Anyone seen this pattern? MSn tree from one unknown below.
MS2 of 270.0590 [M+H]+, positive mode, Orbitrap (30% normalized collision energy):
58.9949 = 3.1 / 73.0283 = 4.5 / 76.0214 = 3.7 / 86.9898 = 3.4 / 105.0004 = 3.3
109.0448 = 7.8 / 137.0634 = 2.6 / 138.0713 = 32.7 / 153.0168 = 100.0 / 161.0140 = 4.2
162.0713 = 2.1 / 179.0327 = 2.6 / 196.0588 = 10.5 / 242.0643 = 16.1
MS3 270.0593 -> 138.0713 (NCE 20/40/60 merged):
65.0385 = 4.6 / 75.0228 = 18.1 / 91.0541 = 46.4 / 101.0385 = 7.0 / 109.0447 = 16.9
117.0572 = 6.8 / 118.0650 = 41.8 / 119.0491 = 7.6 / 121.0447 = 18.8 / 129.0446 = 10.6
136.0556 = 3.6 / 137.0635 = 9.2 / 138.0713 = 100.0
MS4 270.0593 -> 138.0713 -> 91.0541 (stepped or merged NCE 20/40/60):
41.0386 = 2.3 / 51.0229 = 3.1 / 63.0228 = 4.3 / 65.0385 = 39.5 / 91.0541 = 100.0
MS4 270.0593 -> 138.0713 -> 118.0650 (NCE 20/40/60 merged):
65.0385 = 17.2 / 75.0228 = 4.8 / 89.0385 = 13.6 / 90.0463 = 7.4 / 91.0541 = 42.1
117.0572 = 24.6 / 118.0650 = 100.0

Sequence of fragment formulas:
C12H13FNO3S+ -(C4H4O3S)-> C8H9FN+ -(CH2FN)-> C7H7+
C12H13FNO3S+ -(C4H4O3S)-> C8H9FN+ -(FH)-> C8H8N+
FORMULA	C12H12FNO3S
SMILES	O=C(O)C1CSC(Cc2ccc(F)cc2)C(=O)N1
